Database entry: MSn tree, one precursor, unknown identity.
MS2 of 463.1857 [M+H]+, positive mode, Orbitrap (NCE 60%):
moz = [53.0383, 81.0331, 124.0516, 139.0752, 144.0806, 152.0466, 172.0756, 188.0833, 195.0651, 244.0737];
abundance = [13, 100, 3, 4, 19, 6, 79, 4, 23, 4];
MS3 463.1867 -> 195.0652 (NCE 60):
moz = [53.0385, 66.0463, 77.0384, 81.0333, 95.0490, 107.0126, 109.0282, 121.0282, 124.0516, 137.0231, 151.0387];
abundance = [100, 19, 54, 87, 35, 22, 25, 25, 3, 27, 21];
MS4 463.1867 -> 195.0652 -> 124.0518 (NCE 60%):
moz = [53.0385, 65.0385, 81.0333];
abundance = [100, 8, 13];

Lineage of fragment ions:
C26H27N2O6+ -(C16H16N2O2)-> C10H11O4+ -(C3H3O2)-> C7H8O2+
{"formula": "C26H26N2O6", "smiles": "c1ccc(CN(Cc2cc3ccc(C)cc3[nH]c2=O)C(=O)c2cc(OC)c(OC)c(OC)c2)o1"}
